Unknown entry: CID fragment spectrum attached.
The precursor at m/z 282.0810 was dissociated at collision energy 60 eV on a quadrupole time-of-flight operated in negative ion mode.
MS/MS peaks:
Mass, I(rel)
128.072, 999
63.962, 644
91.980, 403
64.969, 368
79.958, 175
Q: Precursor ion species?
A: [M-H]-
Q: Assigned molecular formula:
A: C13H17NO4S
Q: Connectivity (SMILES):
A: O=C(O)C1CCCN(S(=O)(=O)Cc2ccccc2)C1
